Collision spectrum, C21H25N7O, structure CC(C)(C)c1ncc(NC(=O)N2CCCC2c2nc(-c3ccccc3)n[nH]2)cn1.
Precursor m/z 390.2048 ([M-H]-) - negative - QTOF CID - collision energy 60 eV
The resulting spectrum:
144.0562 3 [C8H6N3-],
157.0640 3,
158.0723 11 [C9H8N3-],
169.0521 45 [C9H5N4-],
183.0803 4,
184.0877 3 [C11H10N3-],
185.0834 60 [C10H9N4-],
211.0984 7 [C12H11N4-],
213.1149 100 [C12H13N4-]
